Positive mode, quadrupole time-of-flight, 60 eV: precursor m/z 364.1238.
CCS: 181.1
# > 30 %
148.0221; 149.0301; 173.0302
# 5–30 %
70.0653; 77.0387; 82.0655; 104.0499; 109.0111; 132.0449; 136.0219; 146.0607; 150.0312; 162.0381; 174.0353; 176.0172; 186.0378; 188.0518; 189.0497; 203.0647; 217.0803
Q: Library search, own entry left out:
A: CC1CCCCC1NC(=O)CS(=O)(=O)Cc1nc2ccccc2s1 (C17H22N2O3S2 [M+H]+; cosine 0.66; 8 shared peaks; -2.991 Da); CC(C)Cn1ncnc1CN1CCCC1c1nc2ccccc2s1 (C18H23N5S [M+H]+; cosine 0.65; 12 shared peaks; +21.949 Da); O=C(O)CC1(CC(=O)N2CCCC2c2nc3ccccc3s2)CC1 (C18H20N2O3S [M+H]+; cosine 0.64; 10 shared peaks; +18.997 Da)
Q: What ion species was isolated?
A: [M+H]+
Q: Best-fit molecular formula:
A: C19H17N5OS
Q: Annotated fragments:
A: 186.0378 C11H8NS+, 173.0302 C10H7NS+, 149.0301 C8H7NS+, 148.0221 C8H6NS+, 136.0219 C7H6NS+
Q: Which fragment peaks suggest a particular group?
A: 70.0653 = pyrrolinium (proline/pyrrolidine immonium)
Q: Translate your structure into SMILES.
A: O=C(Cn1nnc2ccccc21)N1CCCC1c1nc2ccccc2s1
Q: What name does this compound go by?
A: 1-[2-(1,3-benzothiazol-2-yl)pyrrolidin-1-yl]-2-(1H-1,2,3-benzotriazol-1-yl)ethan-1-one
